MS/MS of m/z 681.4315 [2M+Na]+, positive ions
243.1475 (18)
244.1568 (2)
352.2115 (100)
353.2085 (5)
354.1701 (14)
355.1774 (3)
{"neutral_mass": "329.2216", "formula": "C18H27N5O", "fragments": "352.2115 C18H27N5NaO+; 243.1475 C13H20N2NaO+", "smiles": "CCc1nc(CN(C)CC2OCCN(C)C2c2ccccc2)n[nH]1", "name": "[(5-ethyl-1H-1,2,4-triazol-3-yl)methyl](methyl){[(2S,3S)-4-methyl-3-phenylmorpholin-2-yl]methyl}amine", "instrument": "Bruker timsTOF Pro 2", "collision_energy": "60 eV"}
